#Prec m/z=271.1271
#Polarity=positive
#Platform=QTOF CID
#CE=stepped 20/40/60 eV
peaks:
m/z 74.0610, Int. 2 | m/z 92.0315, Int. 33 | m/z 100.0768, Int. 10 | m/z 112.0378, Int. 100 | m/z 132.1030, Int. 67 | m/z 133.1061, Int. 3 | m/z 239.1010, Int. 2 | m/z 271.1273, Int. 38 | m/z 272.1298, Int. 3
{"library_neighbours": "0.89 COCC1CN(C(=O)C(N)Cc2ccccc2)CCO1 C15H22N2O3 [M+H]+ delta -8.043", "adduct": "[M+H]+", "neutral_mass": "270.1191", "candidate_formulas": "C10H17F3N2O3 (+2.6 ppm), C14H20FO2P (+4.9 ppm), C8H14F4N6 (-6.6 ppm), C13H22N2S2 (-9.7 ppm); 22 CHNOPSFCl formulas within 10 ppm", "formula": "C10H17F3N2O3", "fragments": "132.1030 C6H14NO2+, 112.0378 C3H5F3N+, 92.0315 C3H4F2N+", "name": "1-[2-(methoxymethyl)morpholin-4-yl]-2-[(2,2,2-trifluoroethyl)amino]ethan-1-one", "smiles": "COCC1CN(C(=O)CNCC(F)(F)F)CCO1"}
